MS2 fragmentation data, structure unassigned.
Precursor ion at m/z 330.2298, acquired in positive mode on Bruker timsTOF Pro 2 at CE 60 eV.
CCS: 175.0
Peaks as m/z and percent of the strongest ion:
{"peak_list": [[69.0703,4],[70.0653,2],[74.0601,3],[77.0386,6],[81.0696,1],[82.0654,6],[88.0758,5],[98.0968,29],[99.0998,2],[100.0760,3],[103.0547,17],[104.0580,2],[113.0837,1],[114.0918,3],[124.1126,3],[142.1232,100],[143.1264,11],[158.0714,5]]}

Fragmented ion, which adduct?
[M+H]+
So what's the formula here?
C18H27N5O
SMILES:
CN(Cc1cnn(-c2ccccc2)n1)CC1CCN(CCO)CC1
